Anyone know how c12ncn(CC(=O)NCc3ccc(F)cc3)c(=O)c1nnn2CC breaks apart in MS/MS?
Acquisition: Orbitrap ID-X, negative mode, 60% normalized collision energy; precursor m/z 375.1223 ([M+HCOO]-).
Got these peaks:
164.0569 (100) "C6H6N5O-"; 120.0196 (69); 94.0404 (61); 136.0509 (53); 107.0119 (50); 178.0726 (49) "C7H8N5O-"; 122.0717 (44); 44.9977 (30)
